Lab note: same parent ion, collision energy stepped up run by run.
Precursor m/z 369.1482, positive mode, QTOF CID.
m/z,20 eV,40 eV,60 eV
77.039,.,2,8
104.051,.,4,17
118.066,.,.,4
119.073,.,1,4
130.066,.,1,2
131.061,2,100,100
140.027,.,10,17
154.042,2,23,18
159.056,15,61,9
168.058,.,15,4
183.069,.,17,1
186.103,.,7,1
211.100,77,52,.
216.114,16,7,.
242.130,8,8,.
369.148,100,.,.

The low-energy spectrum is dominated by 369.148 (C20H22ClN4O+), the high-energy spectrum by 131.061 (C8H7N2+).
- which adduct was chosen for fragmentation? [M+H]+
- Formula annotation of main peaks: 216.114 C12H14N3O+; 211.100 C11H16ClN2+; 183.069 C9H12ClN2+; 168.058 C9H11ClN+; 159.056 C9H7N2O+; 154.042 C8H9ClN+; 140.027 C7H7ClN+; 131.061 C8H7N2+
- What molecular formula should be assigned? C20H21ClN4O
- Predicted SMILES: O=C(Cc1n[nH]c2ccccc12)N1CCCN(c2ccccc2Cl)CC1
